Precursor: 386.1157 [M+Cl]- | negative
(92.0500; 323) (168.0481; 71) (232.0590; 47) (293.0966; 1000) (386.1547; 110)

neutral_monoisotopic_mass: 351.1462. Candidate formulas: C16H22ClN5O2 (+0.3 ppm), C10H23F2N3O8 (+2.8 ppm), C15H26ClNO6 (+4.1 ppm); 32 CHNOPSFCl formulas within 5 ppm. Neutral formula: C16H22ClN5O2. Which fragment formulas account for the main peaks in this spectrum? 92.0500 C6H6N-. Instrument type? Orbitrap ID-X. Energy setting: NCE 20.
